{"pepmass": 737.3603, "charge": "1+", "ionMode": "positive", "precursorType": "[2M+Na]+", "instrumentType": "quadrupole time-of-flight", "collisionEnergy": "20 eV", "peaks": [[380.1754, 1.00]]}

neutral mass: 357.1853
formula: C20H24FN3O2
